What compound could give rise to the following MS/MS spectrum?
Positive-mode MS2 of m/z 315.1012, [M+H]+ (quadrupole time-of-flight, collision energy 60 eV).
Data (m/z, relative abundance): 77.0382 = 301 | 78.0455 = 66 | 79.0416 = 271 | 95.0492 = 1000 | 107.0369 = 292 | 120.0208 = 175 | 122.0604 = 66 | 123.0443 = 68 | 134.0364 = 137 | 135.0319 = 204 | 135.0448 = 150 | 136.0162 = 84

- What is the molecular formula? C13H18N2O5S
- Structure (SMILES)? COc1ccc(S(=O)(=O)NCC2CCOC2)cc1C(N)=O
- Proposed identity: 2-methoxy-5-{[(oxolan-3-yl)methyl]sulfamoyl}benzamide
